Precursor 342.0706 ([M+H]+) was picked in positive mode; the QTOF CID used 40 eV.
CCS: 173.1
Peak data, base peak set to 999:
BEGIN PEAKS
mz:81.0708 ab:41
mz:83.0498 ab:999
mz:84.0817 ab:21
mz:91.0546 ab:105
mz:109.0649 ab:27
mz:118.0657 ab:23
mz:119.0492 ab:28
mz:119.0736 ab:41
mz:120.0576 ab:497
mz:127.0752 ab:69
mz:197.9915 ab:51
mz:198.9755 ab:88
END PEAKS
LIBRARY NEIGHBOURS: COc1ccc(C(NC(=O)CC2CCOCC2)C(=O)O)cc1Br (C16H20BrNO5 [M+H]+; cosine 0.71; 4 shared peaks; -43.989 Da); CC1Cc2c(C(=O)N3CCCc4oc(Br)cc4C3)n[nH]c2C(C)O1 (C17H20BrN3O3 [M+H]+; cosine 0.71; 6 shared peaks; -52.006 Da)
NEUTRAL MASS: 341.0627
FORMULA: C15H20BrNO3
FRAGMENTS: 120.0576 C8H8O+, 91.0546 C7H7+, 83.0498 C5H7O+
DIAGNOSTIC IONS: 91.0546 = benzyl/tropylium
SMILES: O=C(CC1CCOCC1)NC(CO)c1cccc(Br)c1
